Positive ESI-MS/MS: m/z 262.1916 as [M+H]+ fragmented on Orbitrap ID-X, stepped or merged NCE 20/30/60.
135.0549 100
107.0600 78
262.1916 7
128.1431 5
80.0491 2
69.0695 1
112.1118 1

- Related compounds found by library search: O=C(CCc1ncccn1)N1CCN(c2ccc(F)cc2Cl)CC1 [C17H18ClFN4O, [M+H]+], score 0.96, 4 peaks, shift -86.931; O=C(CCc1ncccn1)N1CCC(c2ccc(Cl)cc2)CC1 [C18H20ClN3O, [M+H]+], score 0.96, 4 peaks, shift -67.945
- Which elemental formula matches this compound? C15H23N3O
- Give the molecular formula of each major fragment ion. 135.0549 C7H7N2O+; 128.1431 C8H18N+; 107.0600 C6H7N2+
- RDBE: 6
- Write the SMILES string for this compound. C1CCN(C(=O)CCc2ncccn2)C1CC(C)C
